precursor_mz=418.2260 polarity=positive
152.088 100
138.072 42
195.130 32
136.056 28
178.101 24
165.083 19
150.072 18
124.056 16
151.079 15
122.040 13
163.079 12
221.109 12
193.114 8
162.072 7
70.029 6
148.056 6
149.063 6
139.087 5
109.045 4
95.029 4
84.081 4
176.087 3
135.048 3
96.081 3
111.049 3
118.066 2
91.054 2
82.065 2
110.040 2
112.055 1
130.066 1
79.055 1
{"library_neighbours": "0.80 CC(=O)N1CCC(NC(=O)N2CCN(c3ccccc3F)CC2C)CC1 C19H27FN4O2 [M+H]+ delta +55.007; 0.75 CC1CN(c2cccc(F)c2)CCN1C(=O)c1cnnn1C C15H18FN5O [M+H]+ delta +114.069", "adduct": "[M+H]+", "candidate_formulas": "C21H28FN5O3 (+2.6 ppm), C29H27N3 (-4.3 ppm), C19H38Cl2FNO3 (-6.1 ppm); 84 CHNOPSFCl formulas within 10 ppm", "formula": "C21H28FN5O3", "precursor_ion": "C21H29FN5O3+", "fragments": "195.130 C11H16FN2+; 178.101 C11H13FN+; 165.083 C9H10FN2+; 152.088 C9H11FN+; 150.072 C9H9FN+; 138.072 C8H9FN+; 136.056 C8H7FN+; 124.056 C7H7FN+", "smiles": "CC1CN(c2cccc(F)c2)CCN1C(=O)NCC1CCCC12NC(=O)N(C)C2=O", "instrument": "Bruker timsTOF Pro 2", "collision_energy": "60 eV", "ccs": "193.7"}
